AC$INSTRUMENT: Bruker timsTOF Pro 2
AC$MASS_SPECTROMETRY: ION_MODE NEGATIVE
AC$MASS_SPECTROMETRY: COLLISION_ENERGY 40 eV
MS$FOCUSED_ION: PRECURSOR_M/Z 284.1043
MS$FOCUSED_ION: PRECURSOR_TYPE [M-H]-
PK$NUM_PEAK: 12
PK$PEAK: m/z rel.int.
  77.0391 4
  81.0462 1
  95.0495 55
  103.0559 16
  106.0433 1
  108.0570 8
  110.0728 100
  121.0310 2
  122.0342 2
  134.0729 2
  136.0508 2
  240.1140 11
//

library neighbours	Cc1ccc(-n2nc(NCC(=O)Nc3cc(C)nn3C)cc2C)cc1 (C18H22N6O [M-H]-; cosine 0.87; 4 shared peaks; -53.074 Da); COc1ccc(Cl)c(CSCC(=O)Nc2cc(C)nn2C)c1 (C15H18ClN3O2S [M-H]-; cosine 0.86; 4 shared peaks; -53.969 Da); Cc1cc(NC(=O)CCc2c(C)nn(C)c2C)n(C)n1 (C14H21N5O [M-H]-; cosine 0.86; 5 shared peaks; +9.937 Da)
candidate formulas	C7H17ClFN7O2 (-0.2 ppm), C15H15N3O3 (+0.8 ppm), C8H20FN5OS2 (+7.9 ppm); 29 CHNOPSFCl formulas within 10 ppm
formula	C15H15N3O3
rdbe	10
smiles	Cc1cc(NC(=O)C2Cc3ccccc3C(=O)O2)n(C)n1
